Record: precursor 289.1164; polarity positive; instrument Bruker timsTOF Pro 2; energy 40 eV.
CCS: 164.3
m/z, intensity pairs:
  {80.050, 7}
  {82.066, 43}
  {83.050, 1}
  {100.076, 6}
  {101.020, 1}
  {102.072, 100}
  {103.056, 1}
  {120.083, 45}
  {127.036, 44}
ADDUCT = [M+H]+
NEUTRAL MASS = 288.1086
FORMULA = C13H15F3N2O2
GROUPS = alcohol, urea, benzene ring, pyrrolidine, aryl fluoride
SMILES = OCC1CC(F)CN1C(=O)NCc1ccc(F)c(F)c1
NAME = N-[(3,4-difluorophenyl)methyl]-4-fluoro-2-(hydroxymethyl)pyrrolidine-1-carboxamide
